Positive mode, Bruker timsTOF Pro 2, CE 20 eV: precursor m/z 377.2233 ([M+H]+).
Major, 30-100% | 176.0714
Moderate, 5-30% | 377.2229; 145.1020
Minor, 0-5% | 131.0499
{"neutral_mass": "376.2151", "candidate_formulas": "C17H33F4O2P (+1.6 ppm), C24H28N2O2 (+2.5 ppm), C17H33N2O5P (+8.8 ppm), C10H29FN8O6 (-9.0 ppm); 43 CHNOPSFCl formulas within 10 ppm", "formula": "C24H28N2O2", "fragments": "176.0714 C10H10NO2+; 145.1020 C11H13+", "smiles": "C1(c2ccccc2C)CC(N(C(=O)c2ccc(CCC(N)=O)cc2)C2CC2)C1"}
